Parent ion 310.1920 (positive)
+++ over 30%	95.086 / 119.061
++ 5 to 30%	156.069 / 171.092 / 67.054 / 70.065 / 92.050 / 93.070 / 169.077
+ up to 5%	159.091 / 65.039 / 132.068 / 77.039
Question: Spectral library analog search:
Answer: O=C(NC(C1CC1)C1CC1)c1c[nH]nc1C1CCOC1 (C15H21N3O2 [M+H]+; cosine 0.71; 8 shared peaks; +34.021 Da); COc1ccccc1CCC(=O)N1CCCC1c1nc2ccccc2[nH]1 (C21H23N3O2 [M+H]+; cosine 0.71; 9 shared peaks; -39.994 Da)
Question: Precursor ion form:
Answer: [M+H]+
Question: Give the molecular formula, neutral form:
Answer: C19H23N3O
Question: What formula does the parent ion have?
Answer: C19H24N3O+
Question: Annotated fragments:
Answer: 171.092 C11H11N2+; 156.069 C10H8N2+; 119.061 C7H7N2+; 95.086 C7H11+; 67.054 C5H7+
Question: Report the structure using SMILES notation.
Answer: O=C(C1CC2CCC1C2)N1CCCC1c1nc2ccccc2[nH]1
Question: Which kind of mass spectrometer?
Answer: Bruker timsTOF Pro 2
Question: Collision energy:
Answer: 60 eV
Question: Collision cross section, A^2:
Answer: 177.5
